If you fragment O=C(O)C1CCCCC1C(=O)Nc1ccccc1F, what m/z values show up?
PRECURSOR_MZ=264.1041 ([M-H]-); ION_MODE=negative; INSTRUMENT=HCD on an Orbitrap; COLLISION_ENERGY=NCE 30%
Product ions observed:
s 30-100%: 110.0405 [C6H5FN-]; 153.0550 [C8H9O3-]. m 5-30%: 109.0653 [C7H9O-]. w 0-5%: 125.0601 [C7H9O2-]; 200.1073 [C13H14NO-]; 264.1035 [C14H15FNO3-].
